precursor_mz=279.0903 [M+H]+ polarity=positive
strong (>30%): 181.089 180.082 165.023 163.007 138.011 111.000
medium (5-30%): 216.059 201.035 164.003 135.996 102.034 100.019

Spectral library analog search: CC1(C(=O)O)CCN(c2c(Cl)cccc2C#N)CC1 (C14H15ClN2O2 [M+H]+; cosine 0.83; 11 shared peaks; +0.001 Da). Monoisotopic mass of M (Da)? 278.0822. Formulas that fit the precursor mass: C7H15ClN8S (+0.5 ppm), C6H17Cl2FN6O (+1.9 ppm), C11H18O6S (+2.2 ppm), C14H15ClN2O2 (+2.9 ppm), C12H11FN4O3 (+5.4 ppm); 37 CHNOPSFCl formulas within 10 ppm. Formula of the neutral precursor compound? C14H15ClN2O2. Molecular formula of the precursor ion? C14H16ClN2O2+. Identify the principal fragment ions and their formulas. 216.059 C13H11ClN+, 181.089 C13H11N+, 180.082 C13H10N+, 165.023 C8H6ClN2+, 163.007 C8H4ClN2+, 138.011 C7H5ClN+, 135.996 C7H3ClN+, 111.000 C6H4Cl+. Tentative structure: C(#N)c1cc(Cl)ccc1N1CCC(C)(C(=O)O)CC1. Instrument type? Bruker timsTOF Pro 2. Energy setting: 60 eV.
